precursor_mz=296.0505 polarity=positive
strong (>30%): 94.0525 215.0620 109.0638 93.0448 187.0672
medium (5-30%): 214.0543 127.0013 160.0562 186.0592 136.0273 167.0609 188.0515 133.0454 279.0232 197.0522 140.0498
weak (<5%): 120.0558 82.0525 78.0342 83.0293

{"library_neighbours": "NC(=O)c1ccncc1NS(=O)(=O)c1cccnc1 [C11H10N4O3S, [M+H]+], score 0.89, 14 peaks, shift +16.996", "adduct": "[M+H]+", "neutral_mass": "295.0427", "candidate_formulas": "C12H10FN3O3S (+1.8 ppm), C9H11F2N3O4S (-2.1 ppm), C17H7F2NO2 (-4.3 ppm), C9H12Cl2FN5O (+9.9 ppm); 58 CHNOPSFCl formulas within 10 ppm", "formula": "C12H10FN3O3S", "smiles": "NC(=O)c1ccncc1NS(=O)(=O)c1ccc(F)cc1", "instrument": "Bruker timsTOF Pro 2", "collision_energy": "40 eV", "ccs": "164.3"}
